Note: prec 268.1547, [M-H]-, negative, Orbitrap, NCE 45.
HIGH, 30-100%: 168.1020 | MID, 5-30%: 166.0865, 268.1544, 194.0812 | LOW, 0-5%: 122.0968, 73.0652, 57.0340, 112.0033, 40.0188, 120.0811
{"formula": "C14H23NO4", "smiles": "CC(C)(C)OC(=O)N1C(C(=O)O)CC2CCCCC21"}
